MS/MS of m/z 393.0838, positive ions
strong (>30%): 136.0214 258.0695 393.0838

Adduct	[M+H]+
Neutral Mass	392.0766
Formula	C20H16N4OS2
Smiles	c1ccc(C)c(-n2nc3c(c2NC(=O)c2nc4ccccc4s2)CSC3)c1
Instrument	Orbitrap ID-X
Collision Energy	NCE 20%
